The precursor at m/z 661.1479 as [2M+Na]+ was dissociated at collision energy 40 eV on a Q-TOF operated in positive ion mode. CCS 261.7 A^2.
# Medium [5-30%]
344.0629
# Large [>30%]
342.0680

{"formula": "C15H14FN3O2S", "fragments": "342.0680 C15H14FN3NaO2S+"}
